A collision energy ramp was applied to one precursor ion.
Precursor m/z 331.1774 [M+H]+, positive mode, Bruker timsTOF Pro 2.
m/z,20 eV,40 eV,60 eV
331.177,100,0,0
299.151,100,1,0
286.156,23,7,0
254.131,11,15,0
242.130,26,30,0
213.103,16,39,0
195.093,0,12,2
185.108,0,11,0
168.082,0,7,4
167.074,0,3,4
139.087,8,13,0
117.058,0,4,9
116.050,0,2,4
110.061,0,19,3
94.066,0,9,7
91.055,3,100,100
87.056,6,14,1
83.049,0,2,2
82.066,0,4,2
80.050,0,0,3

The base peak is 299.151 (C16H19N4O2+) when the collision energy is low and 91.055 (C7H7+) when it is high.
Q: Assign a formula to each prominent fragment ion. 299.151 C16H19N4O2+; 286.156 C16H20N3O2+; 254.131 C15H16N3O+; 242.130 C14H16N3O+; 213.103 C13H13N2O+; 195.093 C13H11N2+; 185.108 C12H13N2+; 139.087 C7H11N2O+. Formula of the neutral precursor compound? C17H22N4O3. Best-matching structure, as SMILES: O(C)C1(c2nc(Cc3ccccc3)no2)CCN(CC(N)=O)CC1.
